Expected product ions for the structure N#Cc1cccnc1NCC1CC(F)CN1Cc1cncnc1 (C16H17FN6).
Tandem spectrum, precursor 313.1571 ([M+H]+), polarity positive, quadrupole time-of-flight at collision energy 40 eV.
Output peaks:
80.0502 = 16.3%, 93.0452 = 100.0%, 95.0612 = 24.6%, 100.0566 = 3.5%, 120.0568 = 9.4%, 122.0720 = 4.5%, 132.0568 = 14.9%, 158.0724 = 7.2%, 168.0685 = 2.0%, 174.1039 = 5.3%, 182.0728 = 5.5%, 183.0796 = 5.2%, 184.0881 = 12.2%, 194.1099 = 61.3%, 219.1046 = 3.2%
CCS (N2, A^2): 170.3
